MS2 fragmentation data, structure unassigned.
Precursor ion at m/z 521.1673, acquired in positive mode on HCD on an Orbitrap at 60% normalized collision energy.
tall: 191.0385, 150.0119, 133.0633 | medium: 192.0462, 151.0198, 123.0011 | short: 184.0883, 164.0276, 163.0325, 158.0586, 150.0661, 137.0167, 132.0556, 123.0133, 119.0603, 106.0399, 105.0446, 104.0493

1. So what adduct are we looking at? [M+H]+
2. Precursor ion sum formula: C27H29N4O3S2+
3. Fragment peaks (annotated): 192.0462 C8H8N4S+, 191.0385 C8H7N4S+, 184.0883 C13H12O+
4. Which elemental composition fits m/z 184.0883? C13H12O+
5. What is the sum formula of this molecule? C27H28N4O3S2
6. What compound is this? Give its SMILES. Cc1cc(OCc2nnc(SC3CCCC3)n2-c2cccnc2)ccc1-c1ccc(S(C)(=O)=O)cc1
